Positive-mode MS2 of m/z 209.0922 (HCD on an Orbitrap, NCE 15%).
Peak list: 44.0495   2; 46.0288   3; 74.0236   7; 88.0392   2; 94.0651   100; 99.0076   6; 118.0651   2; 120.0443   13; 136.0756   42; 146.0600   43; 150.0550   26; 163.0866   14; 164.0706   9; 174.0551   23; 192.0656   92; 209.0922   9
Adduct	[M+H]+
Formula	C10H12N2O3
Np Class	Amino acids and Peptides > Small peptides > Aminoacids
Smiles	Nc1ccccc1C(=O)CC(N)C(=O)O
